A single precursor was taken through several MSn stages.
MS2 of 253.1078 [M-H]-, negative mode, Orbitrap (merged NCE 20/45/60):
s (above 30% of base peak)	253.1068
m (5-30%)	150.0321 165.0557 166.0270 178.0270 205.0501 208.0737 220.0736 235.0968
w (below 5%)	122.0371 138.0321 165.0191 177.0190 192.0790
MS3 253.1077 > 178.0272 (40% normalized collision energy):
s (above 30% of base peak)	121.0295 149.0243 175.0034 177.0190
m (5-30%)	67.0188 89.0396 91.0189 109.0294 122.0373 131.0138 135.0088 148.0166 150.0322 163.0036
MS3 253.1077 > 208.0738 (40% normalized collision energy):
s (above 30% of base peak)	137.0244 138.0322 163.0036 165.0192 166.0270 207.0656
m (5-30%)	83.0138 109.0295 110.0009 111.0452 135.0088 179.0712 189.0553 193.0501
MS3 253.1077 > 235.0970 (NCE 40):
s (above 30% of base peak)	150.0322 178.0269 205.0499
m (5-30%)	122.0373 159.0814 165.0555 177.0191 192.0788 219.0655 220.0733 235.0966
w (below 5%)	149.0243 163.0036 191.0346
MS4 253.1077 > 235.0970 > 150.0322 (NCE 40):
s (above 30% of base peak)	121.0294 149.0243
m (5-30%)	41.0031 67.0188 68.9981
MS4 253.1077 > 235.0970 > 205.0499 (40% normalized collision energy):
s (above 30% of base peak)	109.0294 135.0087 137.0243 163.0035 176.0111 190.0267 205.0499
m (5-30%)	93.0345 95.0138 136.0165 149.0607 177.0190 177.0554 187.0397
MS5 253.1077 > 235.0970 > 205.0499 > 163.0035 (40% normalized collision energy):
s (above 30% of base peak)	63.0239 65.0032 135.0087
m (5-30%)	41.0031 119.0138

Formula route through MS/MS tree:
C13H17O5- -(C4H11O)-> C9H6O4-
C13H17O5- -(C2H5O)-> C11H12O4-
C13H17O5- -(H2O)-> C13H15O4- -(C5H9O)-> C8H6O3-
C13H17O5- -(H2O)-> C13H15O4- -(C2H6)-> C11H9O4- -(C3H6)-> C8H3O4-
1. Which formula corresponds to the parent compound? C13H18O5
2. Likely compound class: Carbonyl compounds
3. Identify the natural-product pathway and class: Polyketides; Phloroglucinols
4. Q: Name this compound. Phomalone
5. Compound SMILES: CCCC(=O)c1c(OC)cc(O)c(CCO)c1O
